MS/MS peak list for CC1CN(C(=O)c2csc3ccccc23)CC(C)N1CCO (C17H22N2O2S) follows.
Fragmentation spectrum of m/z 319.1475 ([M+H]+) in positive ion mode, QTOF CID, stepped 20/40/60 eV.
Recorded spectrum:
- > 30 %: 161.0066 319.1481
- 5–30 %: 89.0389 133.0110 258.0951 262.0903
- ≤ 5 %: 205.0326 218.0639
